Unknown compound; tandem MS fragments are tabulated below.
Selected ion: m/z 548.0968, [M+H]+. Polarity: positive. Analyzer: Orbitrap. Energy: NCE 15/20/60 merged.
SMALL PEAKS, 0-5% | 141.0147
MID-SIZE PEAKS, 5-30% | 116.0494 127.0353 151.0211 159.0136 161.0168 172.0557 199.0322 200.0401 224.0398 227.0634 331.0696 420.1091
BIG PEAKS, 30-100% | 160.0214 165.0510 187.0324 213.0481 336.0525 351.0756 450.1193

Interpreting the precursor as [M+H]+ gives M = 548.0968 - 1.0073, i.e. 547.0895 Da.
Elemental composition C23H20F2N5O5PS (+0.8 ppm, RDBE 16), picked from 330 formulas within 5 ppm.
Fragment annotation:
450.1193 C23H18F2N5OS+, loss of phosphoric acid (H3O4P)
420.1091 C22H16F2N5S+, loss of CH5O5P
213.0481 C12H9N2S+, loss of C11H12F2N3O5P
199.0322 C11H7N2S+, loss of C12H14F2N3O5P
187.0324 C10H7N2S+, loss of C13H14F2N3O5P
160.0214 C9H6NS+, loss of C14H15F2N4O5P
Putative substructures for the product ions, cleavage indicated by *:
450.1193 *COC(Cn1cncn1)(c1ccc(F)cc1F)C(C)c1nc(-c2ccc(C#N)cc2)cs1
420.1091 *C(Cn1cncn1)(c1ccc(F)cc1F)C(C)c1nc(-c2ccc(C#N)cc2)cs1
213.0481 *C(C)c1nc(-c2ccc(C#N)cc2)cs1
199.0322 *C(*)c1nc(-c2ccc(C#N)cc2)cs1
Likely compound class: Phenylpropanes
Best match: Fosravuconazole (C23H20F2N5O5PS), SMILES CC(c1nc(-c2ccc(C#N)cc2)cs1)C(Cn1cncn1)(OCOP(=O)(O)O)c1ccc(F)cc1F
